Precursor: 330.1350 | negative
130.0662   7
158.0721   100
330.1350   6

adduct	[M-H]-
candidate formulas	C11H27ClN3O4P (-1.5 ppm), C13H24F3NO3S (-1.9 ppm), C19H17N5O (-3.1 ppm), C13H22ClN5O3 (+3.5 ppm); 21 CHNOPSFCl formulas within 5 ppm
formula	C19H17N5O
fragments	158.0721 C9H8N3-; 130.0662 C9H8N-
smiles	c1ccc(C#N)cc1C(=O)NCCn1nc(-c2ccncc2)cc1C
instrument	Orbitrap ID-X, MSn scans merged into one pseudo-MS2
collision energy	NCE 20/30/40/60 merged
